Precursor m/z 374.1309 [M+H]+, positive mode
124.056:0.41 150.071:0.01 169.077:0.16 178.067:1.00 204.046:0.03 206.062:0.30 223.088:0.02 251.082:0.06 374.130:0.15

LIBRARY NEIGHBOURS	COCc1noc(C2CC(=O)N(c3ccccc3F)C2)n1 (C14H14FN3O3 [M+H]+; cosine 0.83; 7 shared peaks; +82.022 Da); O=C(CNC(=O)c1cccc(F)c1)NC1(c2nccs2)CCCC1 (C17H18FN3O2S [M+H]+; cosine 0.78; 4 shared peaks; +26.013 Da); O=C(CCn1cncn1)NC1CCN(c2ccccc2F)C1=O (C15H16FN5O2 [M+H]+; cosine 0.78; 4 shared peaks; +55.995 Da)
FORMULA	C22H16FN3O2
SMILES	O=C1CC(c2nc(-c3ccc4ccccc4c3)no2)CN1c1ccccc1F
INSTRUMENT	Bruker timsTOF Pro 2
COLLISION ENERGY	20 eV
CCS	193.1
